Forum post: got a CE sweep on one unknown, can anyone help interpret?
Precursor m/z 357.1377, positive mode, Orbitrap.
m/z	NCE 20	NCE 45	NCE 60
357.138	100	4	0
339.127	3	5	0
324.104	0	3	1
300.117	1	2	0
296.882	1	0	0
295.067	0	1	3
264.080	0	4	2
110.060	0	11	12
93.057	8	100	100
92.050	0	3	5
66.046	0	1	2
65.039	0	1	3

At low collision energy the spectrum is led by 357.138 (C18H21N4O2S+); at high energy, 93.057 (C6H7N+) takes over.
Which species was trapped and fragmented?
[M+H]+
Which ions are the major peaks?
93.057 C6H7N+
So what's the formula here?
C18H20N4O2S
SMILES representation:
c1(=O)n(C)c(=O)c2c(SCc3ccccn3)c(CCC)cnc2n1C
